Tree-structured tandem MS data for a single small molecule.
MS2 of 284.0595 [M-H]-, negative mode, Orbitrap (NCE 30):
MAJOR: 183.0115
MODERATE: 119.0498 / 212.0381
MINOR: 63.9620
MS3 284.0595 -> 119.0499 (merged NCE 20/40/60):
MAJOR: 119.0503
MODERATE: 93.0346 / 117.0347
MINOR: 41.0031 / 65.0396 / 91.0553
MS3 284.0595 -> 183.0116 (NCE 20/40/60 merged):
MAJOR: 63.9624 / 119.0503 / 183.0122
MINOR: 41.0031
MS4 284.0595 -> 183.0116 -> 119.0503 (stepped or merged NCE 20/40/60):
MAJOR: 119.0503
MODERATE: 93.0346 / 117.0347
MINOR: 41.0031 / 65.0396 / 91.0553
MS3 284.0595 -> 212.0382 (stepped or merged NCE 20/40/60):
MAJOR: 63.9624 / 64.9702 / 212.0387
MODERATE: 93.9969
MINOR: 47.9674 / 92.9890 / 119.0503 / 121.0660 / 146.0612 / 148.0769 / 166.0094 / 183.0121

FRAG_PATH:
C12H14NO5S- -(C4H7NO4S)-> C8H7O-
C12H14NO5S- -(C4H7NO2)-> C8H7O3S- -(O2S)-> C8H7O-
C12H14NO5S- -(C3H4O2)-> C9H10NO3S-
{"formula": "C12H15NO5S", "smiles": "CC(C(=O)O)N(C)S(=O)(=O)c1ccc2c(c1)CCO2"}
